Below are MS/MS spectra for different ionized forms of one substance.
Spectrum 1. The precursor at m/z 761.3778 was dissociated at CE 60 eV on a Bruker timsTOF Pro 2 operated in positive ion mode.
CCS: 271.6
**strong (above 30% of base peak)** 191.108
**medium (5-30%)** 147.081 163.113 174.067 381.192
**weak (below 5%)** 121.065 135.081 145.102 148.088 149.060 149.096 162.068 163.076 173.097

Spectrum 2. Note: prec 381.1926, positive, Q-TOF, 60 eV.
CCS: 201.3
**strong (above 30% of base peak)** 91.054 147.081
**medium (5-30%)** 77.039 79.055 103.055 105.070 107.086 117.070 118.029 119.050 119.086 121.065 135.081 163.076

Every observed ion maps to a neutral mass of 380.1853 from 761.3778 as [2M+H]+; 380.1853 from 381.1926 as [M+H]+.
Question: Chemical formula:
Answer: C21H24N4O3
Question: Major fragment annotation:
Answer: from the [2M+H]+ precursor, 381.192 C21H25N4O3+; 191.108 C12H15O2+; 174.067 C9H8N3O+; 163.113 C11H15O+; 147.081 C10H11O+
Question: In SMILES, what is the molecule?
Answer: CCOc1cc2c(cc1CNC(=O)c1ccc3c(c1)nnn3CC)OC(C)C2
